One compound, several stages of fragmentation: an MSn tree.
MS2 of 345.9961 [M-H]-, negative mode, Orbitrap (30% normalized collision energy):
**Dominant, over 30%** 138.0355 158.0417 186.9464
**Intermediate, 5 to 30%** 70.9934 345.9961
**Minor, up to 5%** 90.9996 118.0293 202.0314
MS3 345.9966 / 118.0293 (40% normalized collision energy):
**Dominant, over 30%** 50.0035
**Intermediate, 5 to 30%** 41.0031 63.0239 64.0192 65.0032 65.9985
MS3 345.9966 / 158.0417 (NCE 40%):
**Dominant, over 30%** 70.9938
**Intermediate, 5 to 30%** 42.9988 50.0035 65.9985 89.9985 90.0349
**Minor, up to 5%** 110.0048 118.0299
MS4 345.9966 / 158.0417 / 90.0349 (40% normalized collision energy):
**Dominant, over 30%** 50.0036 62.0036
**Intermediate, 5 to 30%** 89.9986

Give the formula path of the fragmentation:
C13H8Cl2F2N3O2-, minus C6H4Cl2F2N2O gives C7H4NO-
Determine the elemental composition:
C13H9Cl2F2N3O2
Molecular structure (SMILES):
O=C(Nc1ncc(Cl)cc1Cl)c1oc(C2CC2)nc1C(F)F
